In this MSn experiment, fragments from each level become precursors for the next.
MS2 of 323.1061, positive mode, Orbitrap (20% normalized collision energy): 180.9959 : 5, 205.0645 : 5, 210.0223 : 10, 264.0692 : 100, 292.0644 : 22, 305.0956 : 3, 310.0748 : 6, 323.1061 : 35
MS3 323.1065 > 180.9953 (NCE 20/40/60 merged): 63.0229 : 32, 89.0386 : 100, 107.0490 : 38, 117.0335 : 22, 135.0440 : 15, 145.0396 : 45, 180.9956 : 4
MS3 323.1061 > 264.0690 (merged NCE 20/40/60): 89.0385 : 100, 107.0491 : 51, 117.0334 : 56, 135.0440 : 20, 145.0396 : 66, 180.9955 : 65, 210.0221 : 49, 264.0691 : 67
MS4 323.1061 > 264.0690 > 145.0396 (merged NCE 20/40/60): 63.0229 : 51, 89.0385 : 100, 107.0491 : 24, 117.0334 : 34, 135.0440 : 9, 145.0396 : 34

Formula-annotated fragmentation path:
C15H19N2O4S+ -(C7H14N2O)-> C8H5O3S+
C15H19N2O4S+ -(C2H5NO)-> C13H14NO3S+
{"adduct": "[M+H]+", "formula": "C15H18N2O4S", "smiles": "CNC(=O)C1CCCN(S(=O)(=O)c2cccc3ccoc23)C1"}
